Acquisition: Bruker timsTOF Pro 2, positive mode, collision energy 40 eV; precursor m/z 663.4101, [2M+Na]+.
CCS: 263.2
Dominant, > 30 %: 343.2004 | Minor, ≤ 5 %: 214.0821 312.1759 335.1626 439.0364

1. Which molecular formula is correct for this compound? C18H28N2O3
2. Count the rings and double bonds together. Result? 6
